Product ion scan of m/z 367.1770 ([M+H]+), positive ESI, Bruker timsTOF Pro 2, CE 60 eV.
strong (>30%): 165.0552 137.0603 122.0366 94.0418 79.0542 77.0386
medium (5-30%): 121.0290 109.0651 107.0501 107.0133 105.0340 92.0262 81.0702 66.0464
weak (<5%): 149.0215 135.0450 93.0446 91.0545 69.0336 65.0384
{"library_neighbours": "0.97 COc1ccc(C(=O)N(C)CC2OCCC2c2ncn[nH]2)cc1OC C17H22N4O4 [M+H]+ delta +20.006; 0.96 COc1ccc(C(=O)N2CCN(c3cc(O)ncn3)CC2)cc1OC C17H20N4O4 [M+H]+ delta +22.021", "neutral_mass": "366.1692", "candidate_formulas": "C20H22N4O3 (+1.5 ppm), C11H25F3N4O6 (-7.9 ppm), C8H19F5N10O (+9.2 ppm); 66 CHNOPSFCl formulas within 10 ppm", "formula": "C20H22N4O3", "fragments": "165.0552 C9H9O3+; 137.0603 C8H9O2+; 77.0386 C6H5+", "smiles": "COc1ccc(C(=O)N2CCC(c3nnc4ccccn34)CC2)cc1OC", "name": "1-(3,4-dimethoxybenzoyl)-4-{[1,2,4]triazolo[4,3-a]pyridin-3-yl}piperidine"}
